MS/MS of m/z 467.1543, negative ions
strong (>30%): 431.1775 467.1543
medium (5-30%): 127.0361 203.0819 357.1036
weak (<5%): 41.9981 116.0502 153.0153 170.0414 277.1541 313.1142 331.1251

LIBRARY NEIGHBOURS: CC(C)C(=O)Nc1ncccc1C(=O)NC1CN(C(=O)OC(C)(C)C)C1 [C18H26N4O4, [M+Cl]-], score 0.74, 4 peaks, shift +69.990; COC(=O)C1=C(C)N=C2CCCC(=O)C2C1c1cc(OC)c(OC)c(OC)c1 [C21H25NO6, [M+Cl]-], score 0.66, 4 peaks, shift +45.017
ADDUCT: [M+Cl]-
NEUTRAL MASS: 432.1861
FORMULA: C23H26F2N2O4
PRECURSOR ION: C23H26ClF2N2O4-
DIAGNOSTIC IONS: 41.9981 = cyanate
CLASS: Amino acids, peptides, and analogues
GROUPS: ester; amide; benzene ring; aryl fluoride
SMILES: CC(NC(=O)Cc1cc(F)cc(F)c1)C(=O)NC(C(=O)OC(C)(C)C)c1ccccc1
NAME: dapt
INSTRUMENT: Orbitrap ID-X
COLLISION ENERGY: stepped or merged NCE 15/20/60
